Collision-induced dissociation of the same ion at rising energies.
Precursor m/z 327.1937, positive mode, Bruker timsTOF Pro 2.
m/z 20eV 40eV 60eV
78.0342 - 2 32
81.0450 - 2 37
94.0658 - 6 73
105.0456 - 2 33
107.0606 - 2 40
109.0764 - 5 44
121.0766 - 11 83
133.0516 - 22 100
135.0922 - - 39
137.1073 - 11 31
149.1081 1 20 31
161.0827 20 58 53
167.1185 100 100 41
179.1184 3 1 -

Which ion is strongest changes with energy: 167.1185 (C9H15N2O+) at the low end, 133.0516 (C6H5N4+) at the high end.
- Precursor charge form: [M+H]+
- Based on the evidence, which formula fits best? C17H22N6O
- Can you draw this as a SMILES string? CCn1cc(C2OCCC2CNc2[nH]nc(C3CC3)c2C#N)cn1
- Can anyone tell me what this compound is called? 3-cyclopropyl-5-({[(2S,3R)-2-(1-ethyl-1H-pyrazol-4-yl)oxolan-3-yl]methyl}amino)-1H-pyrazole-4-carbonitrile
